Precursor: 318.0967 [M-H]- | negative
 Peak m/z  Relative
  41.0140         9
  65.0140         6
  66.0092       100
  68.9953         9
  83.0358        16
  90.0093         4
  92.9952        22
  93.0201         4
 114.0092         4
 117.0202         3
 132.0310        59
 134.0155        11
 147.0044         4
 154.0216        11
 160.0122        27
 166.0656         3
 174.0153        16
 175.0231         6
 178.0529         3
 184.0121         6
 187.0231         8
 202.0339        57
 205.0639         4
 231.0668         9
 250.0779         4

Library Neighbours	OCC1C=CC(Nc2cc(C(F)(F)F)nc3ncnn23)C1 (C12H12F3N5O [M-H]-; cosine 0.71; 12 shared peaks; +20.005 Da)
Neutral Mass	319.1045
Formula	C15H12F3N5
Smiles	FC(F)(F)c1cc(NCC2Cc3ccccc32)n2ncnc2n1
Instrument	Orbitrap ID-X
Collision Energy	NCE 60
